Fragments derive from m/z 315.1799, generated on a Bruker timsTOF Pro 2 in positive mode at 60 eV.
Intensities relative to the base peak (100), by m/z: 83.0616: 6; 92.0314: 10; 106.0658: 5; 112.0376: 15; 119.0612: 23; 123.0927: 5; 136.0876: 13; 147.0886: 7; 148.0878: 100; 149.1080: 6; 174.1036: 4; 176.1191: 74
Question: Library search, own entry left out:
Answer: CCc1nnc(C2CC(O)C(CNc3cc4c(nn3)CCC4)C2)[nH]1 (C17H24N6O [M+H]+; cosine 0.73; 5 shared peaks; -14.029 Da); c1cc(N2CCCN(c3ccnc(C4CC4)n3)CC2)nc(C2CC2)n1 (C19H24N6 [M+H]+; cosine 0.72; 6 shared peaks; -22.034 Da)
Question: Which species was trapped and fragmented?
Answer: [M+H]+
Question: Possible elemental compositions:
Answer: C10H27FN6S2 (+1.1 ppm), C15H21F3N4 (+2.5 ppm), C13H18N10 (+3.3 ppm), C9H23FN6O5 (+3.9 ppm), C12H28ClFN4S (+6.0 ppm); 28 CHNOPSFCl formulas within 10 ppm
Question: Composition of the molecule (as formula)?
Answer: C15H21F3N4
Question: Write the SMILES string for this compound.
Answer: Cc1cc(NCC2CN(CC(F)(F)F)C2)nc(C2CCC2)n1
